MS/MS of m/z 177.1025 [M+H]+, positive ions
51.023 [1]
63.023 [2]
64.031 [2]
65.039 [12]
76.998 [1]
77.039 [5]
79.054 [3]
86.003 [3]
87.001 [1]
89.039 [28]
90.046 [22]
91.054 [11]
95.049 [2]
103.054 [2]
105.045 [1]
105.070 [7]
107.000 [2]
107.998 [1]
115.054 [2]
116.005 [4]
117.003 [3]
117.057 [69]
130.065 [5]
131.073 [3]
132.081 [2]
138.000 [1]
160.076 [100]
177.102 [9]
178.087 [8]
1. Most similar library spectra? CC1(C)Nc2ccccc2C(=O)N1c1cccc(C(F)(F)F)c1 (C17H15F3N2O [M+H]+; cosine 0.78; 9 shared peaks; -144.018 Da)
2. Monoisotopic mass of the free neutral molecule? 176.0950
3. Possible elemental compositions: C10H12N2O (+1.5 ppm)
4. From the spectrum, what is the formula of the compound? C10H12N2O
5. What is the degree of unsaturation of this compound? 6
6. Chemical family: Organoheterocyclic compounds > Diazanaphthalenes > Benzodiazines
7. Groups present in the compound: lactam, aniline nitrogen, benzene ring
8. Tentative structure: CC1(C)NC(=O)c2ccccc2N1
9. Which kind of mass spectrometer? Orbitrap ID-X, MSn scans merged into one pseudo-MS2
10. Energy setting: merged NCE 15/20/40/60
